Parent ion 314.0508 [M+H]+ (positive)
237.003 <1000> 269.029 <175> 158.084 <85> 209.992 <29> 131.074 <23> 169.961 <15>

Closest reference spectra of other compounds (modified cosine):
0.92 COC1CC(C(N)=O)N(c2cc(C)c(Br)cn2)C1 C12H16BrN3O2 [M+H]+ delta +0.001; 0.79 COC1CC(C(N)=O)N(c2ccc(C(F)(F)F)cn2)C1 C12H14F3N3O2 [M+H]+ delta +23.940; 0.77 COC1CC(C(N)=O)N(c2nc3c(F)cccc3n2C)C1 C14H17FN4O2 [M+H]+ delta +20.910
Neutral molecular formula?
C12H16BrN3O2
Which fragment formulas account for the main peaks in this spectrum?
269.029 C11H14BrN2O+; 237.003 C10H10BrN2+; 158.084 C10H10N2+
Which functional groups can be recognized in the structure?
amide; methoxy; pyridine; pyrrolidine; aryl bromide
Putative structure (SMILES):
c1cc(Br)c(C)nc1N1CC(OC)CC1C(N)=O
Which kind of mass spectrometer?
Bruker timsTOF Pro 2
CE:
40 eV
Collision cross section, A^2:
158.0
